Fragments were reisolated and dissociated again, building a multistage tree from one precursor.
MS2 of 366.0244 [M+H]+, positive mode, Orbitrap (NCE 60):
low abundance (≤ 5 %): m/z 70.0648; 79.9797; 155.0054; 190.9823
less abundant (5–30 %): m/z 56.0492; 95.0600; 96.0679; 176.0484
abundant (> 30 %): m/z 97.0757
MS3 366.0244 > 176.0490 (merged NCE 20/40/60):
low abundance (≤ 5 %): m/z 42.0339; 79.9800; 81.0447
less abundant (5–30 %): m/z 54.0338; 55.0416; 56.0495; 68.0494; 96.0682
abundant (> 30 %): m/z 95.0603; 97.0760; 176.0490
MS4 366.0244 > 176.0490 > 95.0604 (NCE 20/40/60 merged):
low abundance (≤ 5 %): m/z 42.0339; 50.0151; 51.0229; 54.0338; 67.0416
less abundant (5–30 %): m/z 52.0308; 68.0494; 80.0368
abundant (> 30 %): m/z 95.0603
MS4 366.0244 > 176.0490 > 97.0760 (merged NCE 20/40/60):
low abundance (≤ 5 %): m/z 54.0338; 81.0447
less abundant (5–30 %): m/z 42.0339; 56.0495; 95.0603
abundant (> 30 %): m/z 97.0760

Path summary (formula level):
C13H15Cl2FN3O2S+ -(C8H5Cl2F)-> C5H10N3O2S+ -(H3NO2S)-> C5H7N2+
C13H15Cl2FN3O2S+ -(C8H5Cl2F)-> C5H10N3O2S+ -(HNO2S)-> C5H9N2+
- Elemental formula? C13H14Cl2FN3O2S
- Best-matching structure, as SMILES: Cc1cnn(C)c1S(=O)(=O)NC(C)c1cc(F)c(Cl)cc1Cl
